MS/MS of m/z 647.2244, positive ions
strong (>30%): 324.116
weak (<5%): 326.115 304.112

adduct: [2M+H]+
formula: C15H15F2N3O3
instrument: Bruker timsTOF Pro 2
collision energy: 40 eV
ccs: 252.0
